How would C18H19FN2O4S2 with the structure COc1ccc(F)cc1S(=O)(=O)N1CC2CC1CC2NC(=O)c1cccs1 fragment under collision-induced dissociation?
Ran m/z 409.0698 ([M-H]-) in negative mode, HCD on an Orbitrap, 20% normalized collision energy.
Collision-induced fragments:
strong (>30%): 409.069
medium (5-30%): 82.995 189.001 267.060 325.066 343.076
